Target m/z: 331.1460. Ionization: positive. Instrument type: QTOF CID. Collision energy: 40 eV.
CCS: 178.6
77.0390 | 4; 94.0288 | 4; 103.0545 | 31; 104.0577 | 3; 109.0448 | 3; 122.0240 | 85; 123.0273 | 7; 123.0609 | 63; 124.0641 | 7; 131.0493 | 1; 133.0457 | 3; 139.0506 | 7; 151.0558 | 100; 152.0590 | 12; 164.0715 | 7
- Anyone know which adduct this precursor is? [M+H]+
- Neutral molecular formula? C18H19FN2O3
- Rings/DBs: 10
- Substructure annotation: amide, benzene ring, pyridine, aryl fluoride
- Proposed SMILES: CC(C)Oc1ncccc1C(=O)NC1CCOc2ccc(F)cc21
- Name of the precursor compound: N-(6-fluoro-3,4-dihydro-2H-1-benzopyran-4-yl)-2-(propan-2-yloxy)pyridine-3-carboxamide
